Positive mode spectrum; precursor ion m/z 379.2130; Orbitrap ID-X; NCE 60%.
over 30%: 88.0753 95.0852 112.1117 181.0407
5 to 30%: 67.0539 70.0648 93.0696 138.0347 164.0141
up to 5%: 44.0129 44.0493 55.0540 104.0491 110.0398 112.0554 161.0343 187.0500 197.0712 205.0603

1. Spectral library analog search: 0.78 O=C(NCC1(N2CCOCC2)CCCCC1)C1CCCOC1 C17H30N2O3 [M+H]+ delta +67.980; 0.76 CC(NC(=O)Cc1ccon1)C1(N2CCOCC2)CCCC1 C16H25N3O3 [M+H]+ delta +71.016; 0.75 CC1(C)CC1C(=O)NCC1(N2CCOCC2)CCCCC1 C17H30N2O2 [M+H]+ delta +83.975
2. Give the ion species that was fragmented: [M+H]+
3. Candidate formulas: C15H26N10S (-1.4 ppm), C16H32Cl2N6 (-2.2 ppm), C19H27FN4O3 (-2.6 ppm), C21H30O6 (+3.9 ppm); 28 CHNOPSFCl formulas within 5 ppm
4. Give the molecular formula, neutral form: C19H27FN4O3
5. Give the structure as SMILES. NC(=O)c1ccc(F)c(NC(=O)NCC2(N3CCOCC3)CCCCC2)c1
